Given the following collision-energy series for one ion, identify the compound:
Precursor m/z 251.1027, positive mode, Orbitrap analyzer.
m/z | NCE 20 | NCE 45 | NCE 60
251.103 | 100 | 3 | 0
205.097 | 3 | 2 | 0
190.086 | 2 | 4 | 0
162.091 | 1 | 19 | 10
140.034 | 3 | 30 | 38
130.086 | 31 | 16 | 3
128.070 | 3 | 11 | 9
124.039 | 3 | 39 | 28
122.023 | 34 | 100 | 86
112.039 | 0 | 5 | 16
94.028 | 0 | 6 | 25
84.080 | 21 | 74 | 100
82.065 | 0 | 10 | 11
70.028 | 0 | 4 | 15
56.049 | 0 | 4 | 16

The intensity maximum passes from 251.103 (C12H15N2O4+) at low energy to 84.080 (C5H10N+) at high energy.
Adduct: [M+H]+
Fragments: 140.034 C6H6NO3+, 130.086 C6H12NO2+, 128.070 C6H10NO2+, 124.039 C6H6NO2+, 122.023 C6H4NO2+, 112.039 C5H6NO2+, 94.028 C5H4NO+, 84.080 C5H10N+
Formula: C12H14N2O4
Smiles: O=C(O)C1CCCCN1C(=O)c1ccc(=O)[nH]c1
